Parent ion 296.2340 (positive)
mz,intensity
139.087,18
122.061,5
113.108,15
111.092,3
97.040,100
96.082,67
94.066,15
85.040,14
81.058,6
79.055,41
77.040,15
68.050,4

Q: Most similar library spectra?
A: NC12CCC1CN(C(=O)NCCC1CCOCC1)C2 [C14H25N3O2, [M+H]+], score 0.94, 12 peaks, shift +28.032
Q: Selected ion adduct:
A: [M+H]+
Q: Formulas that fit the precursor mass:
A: C9H29N9S (+0.2 ppm), C13H30FN3O3 (-1.3 ppm), C16H29N3O2 (+2.5 ppm), C11H30ClN7 (+5.4 ppm), C11H27F2N7 (-9.7 ppm); 6 CHNOPSFCl formulas within 10 ppm
Q: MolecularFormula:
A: C16H29N3O2
Q: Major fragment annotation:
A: 139.087 C7H11N2O+; 113.108 C6H13N2+; 97.040 C4H5N2O+; 96.082 C6H10N+; 94.066 C6H8N+; 85.040 C3H5N2O+; 79.055 C6H7+; 77.040 C6H5+
Q: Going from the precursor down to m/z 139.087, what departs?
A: C9H19NO
Q: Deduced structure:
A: CC(C)(CNC(=O)N1CC2CCC2(N)C1)C1CCOCC1
Q: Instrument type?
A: Bruker timsTOF Pro 2
Q: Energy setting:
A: 40 eV
Q: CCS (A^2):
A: 167.3
